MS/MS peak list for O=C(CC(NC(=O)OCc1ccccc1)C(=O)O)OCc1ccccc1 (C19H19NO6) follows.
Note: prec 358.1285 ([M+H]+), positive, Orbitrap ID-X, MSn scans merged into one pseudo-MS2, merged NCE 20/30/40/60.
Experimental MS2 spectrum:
91.054 (100, C7H7+), 65.038 (39), 181.101 (15), 51.023 (4)
